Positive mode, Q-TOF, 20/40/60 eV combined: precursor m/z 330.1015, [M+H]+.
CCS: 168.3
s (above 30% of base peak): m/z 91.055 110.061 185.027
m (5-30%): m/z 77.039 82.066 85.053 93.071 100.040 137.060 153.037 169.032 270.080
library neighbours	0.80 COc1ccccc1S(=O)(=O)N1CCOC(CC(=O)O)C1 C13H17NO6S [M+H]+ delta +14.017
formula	C14H19NO6S
smiles	C(=O)(O)CC1CN(S(=O)(=O)c2cc(C)ccc2OC)CCO1
name	2-[4-(2-methoxy-5-methylbenzenesulfonyl)morpholin-2-yl]acetic acid
